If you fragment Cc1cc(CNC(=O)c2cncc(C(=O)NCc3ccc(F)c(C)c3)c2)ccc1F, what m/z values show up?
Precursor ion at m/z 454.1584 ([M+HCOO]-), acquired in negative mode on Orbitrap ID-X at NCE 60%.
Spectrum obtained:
41.9981;0.14 [CNO-]
44.9978;0.34
121.0403;1.00 [C6H5N2O-]
134.0407;0.09 [C8H5FN-]
136.0564;0.20 [C8H7FN-]
164.0513;0.12 [C9H7FNO-]
243.0929;0.19
